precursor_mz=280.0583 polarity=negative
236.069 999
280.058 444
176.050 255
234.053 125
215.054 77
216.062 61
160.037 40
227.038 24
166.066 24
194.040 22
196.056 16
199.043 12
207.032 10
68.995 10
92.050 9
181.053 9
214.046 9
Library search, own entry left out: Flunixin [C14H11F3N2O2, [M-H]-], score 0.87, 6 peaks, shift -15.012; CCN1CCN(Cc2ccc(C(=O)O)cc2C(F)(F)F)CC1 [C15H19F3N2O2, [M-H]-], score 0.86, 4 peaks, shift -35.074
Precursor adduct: [M-H]-
Neutral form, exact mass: 281.0664
Anyone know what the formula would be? C14H10F3NO2
Note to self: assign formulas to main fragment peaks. 236.069 C13H9F3N-, 234.053 C13H7F3N-, 216.062 C13H8F2N-, 215.054 C13H7F2N-, 176.050 C13H6N-, 160.037 C7H5F3N-
Which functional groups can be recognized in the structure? carboxylic acid; aniline nitrogen; benzene ring; trifluoromethyl
Which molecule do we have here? flufenamic acid
Output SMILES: O=C(O)c1ccccc1Nc1cccc(C(F)(F)F)c1
Instrument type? Orbitrap ID-X
Energy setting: NCE 20/30/60 merged
